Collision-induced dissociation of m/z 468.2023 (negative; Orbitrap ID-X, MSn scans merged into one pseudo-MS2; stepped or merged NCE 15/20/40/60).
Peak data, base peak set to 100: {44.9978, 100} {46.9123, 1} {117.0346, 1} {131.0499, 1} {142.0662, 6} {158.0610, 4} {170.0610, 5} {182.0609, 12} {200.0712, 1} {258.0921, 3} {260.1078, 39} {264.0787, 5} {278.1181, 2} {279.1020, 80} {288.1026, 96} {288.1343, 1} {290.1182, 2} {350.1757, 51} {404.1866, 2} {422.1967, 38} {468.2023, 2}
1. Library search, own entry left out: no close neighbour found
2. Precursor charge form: [M+HCOO]-
3. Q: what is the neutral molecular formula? C25H29NO5
4. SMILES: COCCCNC(=O)C(C)Oc1cc(C)cc2oc(=O)c(Cc3ccccc3)c(C)c12
